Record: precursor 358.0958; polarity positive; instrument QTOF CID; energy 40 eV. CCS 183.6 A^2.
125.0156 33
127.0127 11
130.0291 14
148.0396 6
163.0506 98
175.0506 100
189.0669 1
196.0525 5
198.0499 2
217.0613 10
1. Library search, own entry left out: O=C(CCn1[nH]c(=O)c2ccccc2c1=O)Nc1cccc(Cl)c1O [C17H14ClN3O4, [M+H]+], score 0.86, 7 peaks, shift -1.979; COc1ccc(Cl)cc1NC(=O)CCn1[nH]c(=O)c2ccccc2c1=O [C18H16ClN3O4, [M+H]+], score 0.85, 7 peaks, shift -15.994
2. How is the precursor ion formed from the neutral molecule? [M+H]+
3. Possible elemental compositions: C18H16ClN3O3 (+1.4 ppm), C12H17F2NO9 (+3.9 ppm), C16H13ClFN7 (-5.5 ppm), C16H15ClF3N3O (+8.3 ppm), C11H20F5NO2S2 (+8.3 ppm); 102 CHNOPSFCl formulas within 10 ppm
4. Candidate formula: C18H16ClN3O3
5. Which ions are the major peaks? 217.0613 C11H9N2O3+; 196.0525 C10H11ClNO+; 175.0506 C9H7N2O2+; 163.0506 C8H7N2O2+; 130.0291 C8H4NO+; 125.0156 C7H6Cl+
6. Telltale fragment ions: 125.0156 = chlorobenzyl
7. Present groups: amide, benzene ring, aryl chloride
8. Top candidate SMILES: O=C(CCn1[nH]c(=O)c2ccccc2c1=O)NCc1cccc(Cl)c1
